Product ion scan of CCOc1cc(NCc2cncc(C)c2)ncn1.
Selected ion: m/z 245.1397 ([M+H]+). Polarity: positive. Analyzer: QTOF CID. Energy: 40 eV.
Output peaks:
MZ: [77.039, 79.055, 92.049, 94.065, 106.066, 107.073, 118.066, 121.077, 133.076, 145.076, 147.091, 173.071]
intensity: [21, 21, 5, 13, 100, 57, 4, 3, 9, 15, 4, 16]
Ion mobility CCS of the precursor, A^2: 162.9
